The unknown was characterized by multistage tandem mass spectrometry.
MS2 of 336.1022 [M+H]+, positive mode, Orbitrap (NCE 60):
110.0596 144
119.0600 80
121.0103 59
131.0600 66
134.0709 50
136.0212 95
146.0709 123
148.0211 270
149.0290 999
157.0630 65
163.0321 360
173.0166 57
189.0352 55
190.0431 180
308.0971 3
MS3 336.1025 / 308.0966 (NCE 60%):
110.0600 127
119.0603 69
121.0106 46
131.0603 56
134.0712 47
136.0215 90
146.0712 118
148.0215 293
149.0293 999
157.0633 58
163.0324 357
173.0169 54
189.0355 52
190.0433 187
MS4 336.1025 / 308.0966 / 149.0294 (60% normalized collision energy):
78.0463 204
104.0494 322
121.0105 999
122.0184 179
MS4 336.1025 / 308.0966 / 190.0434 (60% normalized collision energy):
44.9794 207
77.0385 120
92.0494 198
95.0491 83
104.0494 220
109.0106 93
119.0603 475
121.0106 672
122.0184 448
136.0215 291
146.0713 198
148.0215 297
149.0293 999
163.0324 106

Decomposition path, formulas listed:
C16H14N7S+, minus N2 gives C16H14N5S+, minus C7H6N2 gives C9H8N3S+
formula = C16H13N7S
smiles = Cc1cccnc1Nc1nc(-c2cccc(-n3cnnn3)c2)cs1
